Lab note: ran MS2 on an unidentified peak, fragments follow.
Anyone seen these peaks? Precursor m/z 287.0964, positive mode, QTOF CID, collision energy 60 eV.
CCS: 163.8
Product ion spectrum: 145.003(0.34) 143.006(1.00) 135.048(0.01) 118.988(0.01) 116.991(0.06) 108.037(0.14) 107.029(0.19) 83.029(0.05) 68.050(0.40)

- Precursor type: [M+H]+
- Molecular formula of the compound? C13H16ClFN2O2
- In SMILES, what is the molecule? COC1CNCC1NC(=O)Cc1ccc(F)cc1Cl
